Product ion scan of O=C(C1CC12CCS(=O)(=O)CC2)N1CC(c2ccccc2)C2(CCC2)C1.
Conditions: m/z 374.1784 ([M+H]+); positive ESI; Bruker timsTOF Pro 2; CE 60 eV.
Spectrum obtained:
#m/z | relative abundance | Annotation
77.039 | 0.57 | C6H5+
91.055 | 1.00 | C7H7+
93.070 | 0.75 | C7H9+
115.055 | 0.06 | C9H7+
117.071 | 0.09 | C9H9+
128.063 | 0.14 | C10H8+
129.070 | 0.24 | C10H9+
188.144 | 0.06 | C13H18N+
Ion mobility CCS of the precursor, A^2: 191.2
